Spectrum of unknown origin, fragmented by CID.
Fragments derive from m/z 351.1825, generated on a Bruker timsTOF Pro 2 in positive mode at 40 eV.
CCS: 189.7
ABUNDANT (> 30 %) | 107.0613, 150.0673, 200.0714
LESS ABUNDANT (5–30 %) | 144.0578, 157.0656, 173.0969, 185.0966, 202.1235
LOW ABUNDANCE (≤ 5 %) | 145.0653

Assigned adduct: [M+H]+. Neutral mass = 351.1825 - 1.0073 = 350.1752 Da.
Mass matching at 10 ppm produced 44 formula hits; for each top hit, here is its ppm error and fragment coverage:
C14H28Cl2N6 -0.1 ppm, 100%
C13H22N10S +0.7 ppm, 100%
C20H22N4O2 +2.7 ppm, 100%
C15H23ClN8 +5.1 ppm, 100%
Both C20H22N4O2 and C14H28Cl2N6 account for the product ions equally. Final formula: C20H22N4O2 (+2.7 ppm, RDBE 12).
Proposed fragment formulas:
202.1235 C13H16NO+, loss of C7H7N3O
200.0714 C12H10NO2+, loss of C8H13N3
185.0966 C13H13O+, loss of C7H10N4O
173.0969 C12H13O+, loss of C8H10N4O
157.0656 C11H9O+, loss of C9H14N4O
150.0673 C7H8N3O+, loss of C13H15NO
107.0613 C6H7N2+, loss of C14H16N2O2
Top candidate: N-[2-(pyrazin-2-yl)ethyl]spiro[chromene-2,4'-piperidine]-1'-carboxamide, C20H22N4O2, SMILES O=C(NCCc1cnccn1)N1CCC2(C=Cc3ccccc3O2)CC1
